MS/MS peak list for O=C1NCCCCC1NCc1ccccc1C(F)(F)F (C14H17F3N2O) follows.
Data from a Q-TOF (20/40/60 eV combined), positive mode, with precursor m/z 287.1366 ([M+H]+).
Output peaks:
|| m/z || intensidade % || atribuição ||
|| 83.029 || 3 ||  ||
|| 84.081 || 100 || C5H10N+ ||
|| 109.045 || 49 || C7H6F+ ||
|| 119.030 || 5 || C8H4F+ ||
|| 139.036 || 4 || C8H5F2+ ||
|| 159.042 || 95 || C8H6F3+ ||
|| 242.116 || 27 || C13H15F3N+ ||
|| 259.142 || 3 || C13H18F3N2+ ||
|| 287.137 || 67 || C14H18F3N2O+ ||
CCS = 158.5
